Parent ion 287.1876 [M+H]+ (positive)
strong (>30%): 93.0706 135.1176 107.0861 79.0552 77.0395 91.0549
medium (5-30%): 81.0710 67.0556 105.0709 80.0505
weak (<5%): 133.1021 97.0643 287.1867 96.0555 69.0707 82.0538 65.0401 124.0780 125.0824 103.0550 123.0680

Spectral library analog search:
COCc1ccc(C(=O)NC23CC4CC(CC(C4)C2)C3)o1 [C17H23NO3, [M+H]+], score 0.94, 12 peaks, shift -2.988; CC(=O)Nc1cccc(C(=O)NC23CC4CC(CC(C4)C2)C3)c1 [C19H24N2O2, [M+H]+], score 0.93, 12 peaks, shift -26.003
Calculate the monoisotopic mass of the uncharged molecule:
286.1794
Which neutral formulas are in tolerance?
C16H22N4O (+3.4 ppm), C10H24F2N4O3 (-4.6 ppm), C11H22F4N4 (+7.9 ppm), C13H26N4OS (-8.4 ppm), C9H19FN10 (+8.8 ppm); 11 CHNOPSFCl formulas within 10 ppm
What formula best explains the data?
C16H22N4O
Note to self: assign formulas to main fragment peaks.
135.1176 C10H15+; 133.1021 C10H13+; 107.0861 C8H11+; 105.0709 C8H9+; 93.0706 C7H9+; 81.0710 C6H9+; 80.0505 C5H6N+; 79.0552 C6H7+
Annotated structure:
O=C(C1C2CC3CC(C2)CC1C3)N1CCn2nncc2C1
Instrument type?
Bruker timsTOF Pro 2
CE:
60 eV
Collision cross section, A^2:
176.1
